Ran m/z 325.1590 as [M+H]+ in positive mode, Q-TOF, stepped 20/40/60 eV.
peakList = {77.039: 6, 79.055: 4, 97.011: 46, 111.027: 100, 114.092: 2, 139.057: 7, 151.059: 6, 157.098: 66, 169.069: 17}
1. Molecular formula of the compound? C16H24N2O3S
2. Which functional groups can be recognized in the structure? alcohol; urea; thiophene
3. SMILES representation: c1(C(NC(=O)NC2CC3CCC2O3)C(C)(C)CO)cccs1
